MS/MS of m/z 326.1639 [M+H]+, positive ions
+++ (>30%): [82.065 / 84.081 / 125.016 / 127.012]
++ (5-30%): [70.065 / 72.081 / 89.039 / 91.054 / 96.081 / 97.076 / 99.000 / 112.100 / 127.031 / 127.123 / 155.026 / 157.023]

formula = C16H24ClN3O2
fragments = 125.016 C7H6Cl+; 84.081 C5H10N+; 82.065 C5H8N+
groups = amide, methoxy, tertiary amine, benzene ring, aryl chloride
name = N-[(5-chloro-2-methoxyphenyl)methyl]-2-(4-methyl-1,4-diazepan-1-yl)acetamide
smiles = COc1ccc(Cl)cc1CNC(=O)CN1CCCN(C)CC1
instrument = Bruker timsTOF Pro 2
collision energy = 60 eV
ccs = 174.7
